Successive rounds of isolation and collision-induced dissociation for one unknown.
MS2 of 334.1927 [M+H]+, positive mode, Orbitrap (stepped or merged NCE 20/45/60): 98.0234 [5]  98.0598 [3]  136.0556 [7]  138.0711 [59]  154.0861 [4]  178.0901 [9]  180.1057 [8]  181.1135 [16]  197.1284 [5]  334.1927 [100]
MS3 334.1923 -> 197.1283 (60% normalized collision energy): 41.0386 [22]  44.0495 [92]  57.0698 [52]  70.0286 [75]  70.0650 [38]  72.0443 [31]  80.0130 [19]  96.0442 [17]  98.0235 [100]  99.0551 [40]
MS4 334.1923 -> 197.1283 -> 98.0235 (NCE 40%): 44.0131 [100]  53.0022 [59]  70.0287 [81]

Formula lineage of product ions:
C18H25FN3O2+ -(C8H8FN)-> C10H17N2O2+ -(C6H13N)-> C4H4NO2+
Question: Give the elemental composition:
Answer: C18H24FN3O2
Question: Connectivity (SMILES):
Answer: CC(C)CN1C(=O)CC(N2CCN(c3ccc(F)cc3)CC2)C1=O
